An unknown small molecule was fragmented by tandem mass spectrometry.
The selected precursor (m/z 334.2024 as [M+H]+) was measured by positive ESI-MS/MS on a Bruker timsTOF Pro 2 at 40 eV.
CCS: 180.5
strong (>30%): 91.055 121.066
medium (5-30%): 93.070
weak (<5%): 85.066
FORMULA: C19H27NO4
GROUPS: amide, methoxy, benzene ring, piperidine
SMILES: COc1ccccc1COC1CCN(C(=O)C2OCCC2C)CC1
